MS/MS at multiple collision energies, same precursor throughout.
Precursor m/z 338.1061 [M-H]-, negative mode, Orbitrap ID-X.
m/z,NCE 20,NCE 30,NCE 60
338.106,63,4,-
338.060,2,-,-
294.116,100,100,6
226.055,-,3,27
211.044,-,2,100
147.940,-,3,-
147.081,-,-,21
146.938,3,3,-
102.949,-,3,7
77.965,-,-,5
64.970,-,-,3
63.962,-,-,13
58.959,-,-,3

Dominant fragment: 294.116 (C15H20NO3S-) at low energy, 211.044 (C10H11O3S-) at high energy.
FRAGMENTS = 294.116 C15H20NO3S-, 226.055 C10H12NO3S-, 211.044 C10H11O3S-, 147.081 C10H11O-, 63.962 O2S-
FORMULA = C16H21NO5S
SMILES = S(=O)(=O)(c1ccc2c(c1)CC(C)(C)O2)N1CCC(C(=O)O)C1C
